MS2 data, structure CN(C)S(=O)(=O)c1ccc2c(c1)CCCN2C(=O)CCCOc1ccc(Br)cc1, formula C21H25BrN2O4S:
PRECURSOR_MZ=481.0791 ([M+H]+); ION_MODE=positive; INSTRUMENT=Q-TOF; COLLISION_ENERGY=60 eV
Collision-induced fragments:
m/e = 108.0112 117.0581 130.0655 131.0737 132.0443 132.0813 144.0803 145.0880 148.0761 158.0605 159.0687 161.1079 172.0746 173.0843 186.0933 190.0864 196.0058 201.1154 239.0498 309.1283
rel. int. = 4 7 10 9 13 22 3 3 20 3 14 3 4 14 3 4 9 100 4 15
